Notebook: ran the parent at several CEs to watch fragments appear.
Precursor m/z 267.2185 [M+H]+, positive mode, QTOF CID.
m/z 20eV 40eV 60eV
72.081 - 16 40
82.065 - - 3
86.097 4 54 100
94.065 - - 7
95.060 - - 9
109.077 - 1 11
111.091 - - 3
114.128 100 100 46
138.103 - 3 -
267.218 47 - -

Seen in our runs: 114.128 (C7H16N+) tops the low-energy scan, 86.097 (C5H12N+) tops the high-energy scan.
Question: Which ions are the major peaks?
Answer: 114.128 C7H16N+; 109.077 C6H9N2+; 86.097 C5H12N+; 72.081 C4H10N+
Question: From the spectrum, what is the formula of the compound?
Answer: C14H26N4O
Question: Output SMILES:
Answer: CCCN(CCC)CC(=O)Nc1c(C)nn(C)c1C
